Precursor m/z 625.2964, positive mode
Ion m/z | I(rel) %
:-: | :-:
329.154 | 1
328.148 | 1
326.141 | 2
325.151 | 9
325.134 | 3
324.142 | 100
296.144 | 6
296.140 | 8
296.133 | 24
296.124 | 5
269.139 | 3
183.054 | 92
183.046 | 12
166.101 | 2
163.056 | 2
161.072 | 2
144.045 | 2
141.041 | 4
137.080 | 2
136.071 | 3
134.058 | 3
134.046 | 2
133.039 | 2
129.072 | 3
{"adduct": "[2M+Na]+", "formula": "C15H19N5O2", "rdbe": "9", "groups": "amide; pyridine", "smiles": "CC1CCOCCN1C(=O)c1cn(Cc2ccccn2)nn1", "instrument": "Bruker timsTOF Pro 2", "collision_energy": "60 eV", "ccs": "260.1"}
